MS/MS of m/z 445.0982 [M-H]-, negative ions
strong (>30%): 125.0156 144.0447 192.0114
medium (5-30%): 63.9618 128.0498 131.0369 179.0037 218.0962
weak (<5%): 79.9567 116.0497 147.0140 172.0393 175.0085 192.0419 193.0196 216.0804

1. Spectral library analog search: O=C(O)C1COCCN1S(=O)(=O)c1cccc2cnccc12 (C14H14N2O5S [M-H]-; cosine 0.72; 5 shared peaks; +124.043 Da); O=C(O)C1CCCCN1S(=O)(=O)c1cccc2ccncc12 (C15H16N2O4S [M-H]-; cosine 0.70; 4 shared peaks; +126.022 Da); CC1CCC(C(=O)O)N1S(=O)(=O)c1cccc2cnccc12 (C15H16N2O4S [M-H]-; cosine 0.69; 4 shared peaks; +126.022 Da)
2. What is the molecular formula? C22H23ClN2O4S
3. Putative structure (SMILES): O=C(Cn1cc(S(=O)(=O)Cc2ccccc2Cl)c2ccccc21)NCC1CCCO1
4. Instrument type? Orbitrap ID-X
5. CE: 60% (normalized)
